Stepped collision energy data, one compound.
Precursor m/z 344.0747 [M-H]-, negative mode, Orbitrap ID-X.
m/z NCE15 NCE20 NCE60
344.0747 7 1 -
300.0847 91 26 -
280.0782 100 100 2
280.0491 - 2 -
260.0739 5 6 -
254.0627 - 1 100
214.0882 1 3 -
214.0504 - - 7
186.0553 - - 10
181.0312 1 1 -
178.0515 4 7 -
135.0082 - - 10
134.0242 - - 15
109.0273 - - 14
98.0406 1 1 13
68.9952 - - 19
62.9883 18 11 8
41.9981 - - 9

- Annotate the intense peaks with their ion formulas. 300.0847 C14H13F3NO3-, 280.0782 C14H12F2NO3-, 134.0242 C7H4NO2-, 109.0273 C4H4F3-, 68.9952 CF3-
- Identify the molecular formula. C15H14F3NO5
- Can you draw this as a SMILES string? O=C(c1ccc2c(c1)OCCO2)N1CCC(C(=O)O)(C(F)(F)F)C1
- Structure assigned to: 1-(2,3-dihydro-1,4-benzodioxine-6-carbonyl)-3-(trifluoromethyl)pyrrolidine-3-carboxylic acid
